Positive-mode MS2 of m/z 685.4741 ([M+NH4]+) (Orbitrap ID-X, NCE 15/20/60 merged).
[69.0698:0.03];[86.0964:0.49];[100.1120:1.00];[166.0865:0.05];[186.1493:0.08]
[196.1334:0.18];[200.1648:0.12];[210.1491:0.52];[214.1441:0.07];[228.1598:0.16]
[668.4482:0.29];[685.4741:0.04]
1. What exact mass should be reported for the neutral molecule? 667.4408
2. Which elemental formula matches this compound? C35H61N3O9
3. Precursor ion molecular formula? C35H65N4O9+
4. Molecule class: Peptidomimetics / Depsipeptides
5. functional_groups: lactone; lactam
6. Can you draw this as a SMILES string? CCC(C)C1C(=O)OC(C(C)C)C(=O)N(C)C(C(C)C)C(=O)OC(C(C)C)C(=O)N(C)C(C(C)C)C(=O)OC(CC(C)C)C(=O)N1C
